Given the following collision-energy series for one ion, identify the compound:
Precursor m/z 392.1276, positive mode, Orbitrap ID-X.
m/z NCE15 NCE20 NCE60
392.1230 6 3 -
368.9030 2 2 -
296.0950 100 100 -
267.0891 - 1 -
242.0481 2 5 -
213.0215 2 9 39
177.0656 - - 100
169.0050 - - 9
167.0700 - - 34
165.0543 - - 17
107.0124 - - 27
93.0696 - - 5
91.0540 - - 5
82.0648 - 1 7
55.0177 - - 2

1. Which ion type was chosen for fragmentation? [M+H]+
2. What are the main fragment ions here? 296.0950 C14H18NO4S+, 213.0215 C9H9O4S+, 107.0124 C6H3O2+
3. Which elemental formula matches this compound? C18H21N3O5S
4. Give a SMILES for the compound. O=S(=O)(c1ccc2c(c1)OCCCO2)N1CCCC(Oc2cnccn2)C1
